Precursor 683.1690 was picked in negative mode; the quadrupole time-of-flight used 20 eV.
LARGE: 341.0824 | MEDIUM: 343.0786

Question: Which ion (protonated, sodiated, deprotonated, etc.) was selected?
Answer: [2M-H]-
Question: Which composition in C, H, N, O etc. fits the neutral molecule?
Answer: C17H15ClN4O2
